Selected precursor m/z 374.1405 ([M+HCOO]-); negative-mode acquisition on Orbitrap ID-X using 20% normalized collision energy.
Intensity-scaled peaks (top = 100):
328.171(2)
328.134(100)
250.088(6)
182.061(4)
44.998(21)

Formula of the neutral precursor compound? C19H20FNO3. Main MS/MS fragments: 328.134 C19H19FNO3-, 250.088 C16H12NO2-. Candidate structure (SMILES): COc1ccc(C(=O)NCC(O)(c2ccccc2)C2CC2)cc1F. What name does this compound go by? N-(2-cyclopropyl-2-hydroxy-2-phenylethyl)-3-fluoro-4-methoxybenzamide.
